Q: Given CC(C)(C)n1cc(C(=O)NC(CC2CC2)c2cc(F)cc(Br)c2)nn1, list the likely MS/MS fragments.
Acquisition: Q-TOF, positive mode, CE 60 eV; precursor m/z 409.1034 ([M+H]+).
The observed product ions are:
over 30%: [186.956 147.061 135.048]
5 to 30%: [201.967 162.059 146.053 108.038 96.020]
CCS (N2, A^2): 196.5
